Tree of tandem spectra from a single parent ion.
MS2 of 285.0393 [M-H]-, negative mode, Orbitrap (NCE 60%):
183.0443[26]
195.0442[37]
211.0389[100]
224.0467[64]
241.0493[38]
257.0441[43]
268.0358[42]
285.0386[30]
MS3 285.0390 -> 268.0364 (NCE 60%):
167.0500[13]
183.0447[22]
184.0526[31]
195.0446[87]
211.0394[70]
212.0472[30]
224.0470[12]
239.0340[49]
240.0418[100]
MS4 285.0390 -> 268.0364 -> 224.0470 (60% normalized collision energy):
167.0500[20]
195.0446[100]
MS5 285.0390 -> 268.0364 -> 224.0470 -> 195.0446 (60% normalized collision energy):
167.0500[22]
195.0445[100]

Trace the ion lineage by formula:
C15H9O6- -(HO)-> C15H8O5- -(CO2)-> C14H8O3- -(CHO)-> C13H7O2-
FORMULA	C15H10O6
CLASS	Anthracenes / Anthraquinones
NP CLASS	Polyketides > Polycyclic aromatic polyketides
SMILES	O=C1c2cc(O)cc(O)c2C(=O)c2c(O)cc(CO)cc21
NAME	Citreorosein
